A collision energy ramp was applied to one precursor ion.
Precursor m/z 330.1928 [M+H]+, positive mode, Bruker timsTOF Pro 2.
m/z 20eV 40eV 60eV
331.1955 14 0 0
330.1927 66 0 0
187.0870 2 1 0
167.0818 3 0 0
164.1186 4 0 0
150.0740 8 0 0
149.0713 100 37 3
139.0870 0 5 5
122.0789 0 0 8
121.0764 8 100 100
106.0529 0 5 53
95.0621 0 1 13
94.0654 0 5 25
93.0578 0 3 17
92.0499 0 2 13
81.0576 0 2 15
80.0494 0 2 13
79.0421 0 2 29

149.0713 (C8H9N2O+) rules the low-energy spectrum, and 121.0764 (C7H9N2+) rules the high-energy one.
1. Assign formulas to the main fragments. 149.0713 C8H9N2O+, 121.0764 C7H9N2+, 106.0529 C6H6N2+, 95.0621 C5H7N2+, 94.0654 C6H8N+, 93.0578 C6H7N+, 92.0499 C6H6N+, 81.0576 C5H7N+
2. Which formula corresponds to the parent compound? C17H23N5O2
3. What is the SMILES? CN(C)c1ccc(C(=O)N2CC(CO)C(c3cnn(C)c3)C2)nc1
